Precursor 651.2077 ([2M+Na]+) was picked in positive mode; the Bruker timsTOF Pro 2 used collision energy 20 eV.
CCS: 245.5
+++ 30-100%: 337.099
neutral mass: 314.1089
formula: C17H18N2O2S
